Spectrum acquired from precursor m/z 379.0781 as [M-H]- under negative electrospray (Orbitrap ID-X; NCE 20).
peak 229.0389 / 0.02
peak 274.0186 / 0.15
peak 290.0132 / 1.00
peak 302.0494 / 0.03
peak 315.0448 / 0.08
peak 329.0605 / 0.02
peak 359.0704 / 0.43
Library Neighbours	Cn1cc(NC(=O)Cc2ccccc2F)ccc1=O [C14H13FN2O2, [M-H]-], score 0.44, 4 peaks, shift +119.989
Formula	C18H13FN6OS
Fragments	359.0704 C18H11N6OS-, 315.0448 C16H7N6S-, 274.0186 C14H4N5S-
Class	Thiophenes / Aminothiophenes
Smiles	N#Cc1ccc(-c2c(-c3ncn[nH]3)sc(N3CCOCC3)c2C#N)c(F)c1
